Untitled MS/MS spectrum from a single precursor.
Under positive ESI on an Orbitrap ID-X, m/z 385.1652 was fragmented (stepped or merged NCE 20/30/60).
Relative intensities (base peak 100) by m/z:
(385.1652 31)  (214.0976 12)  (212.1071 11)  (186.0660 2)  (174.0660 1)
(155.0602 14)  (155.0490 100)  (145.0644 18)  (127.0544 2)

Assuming [M+H]+, what neutral mass results? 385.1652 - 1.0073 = 384.1579 Da.
Of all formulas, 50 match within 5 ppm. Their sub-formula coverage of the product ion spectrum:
C15H24N6O4S -0.1 ppm, 100%
C13H18F2N10O2 -0.8 ppm, 100%
C18H20F4N4O +1.6 ppm, 100%
C23H20N4O2 -1.8 ppm, 100%
C16H17FN10O +2.2 ppm, 100%
Candidate C23H20N4O2 preferred (-1.8 ppm, RDBE 16); candidates such as C15H24N6O4S achieve the same coverage only with more heteroatom kinds.
Peak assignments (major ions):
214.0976 C12H12N3O+, loss of C11H9NO
212.1071 C14H14NO+, loss of C9H7N3O
155.0490 C11H7O+, loss of C12H14N4O
Interpreted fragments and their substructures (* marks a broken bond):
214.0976 *CCCn1nc(-c2ccncc2)ccc1=O
212.1071 *CCCNC(=O)c1ccc2ccccc2c1
155.0490 *C(=O)c1ccc2ccccc2c1
Conclusion: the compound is O=C(NCCCn1nc(-c2ccncc2)ccc1=O)c1ccc2ccccc2c1, formula C23H20N4O2.
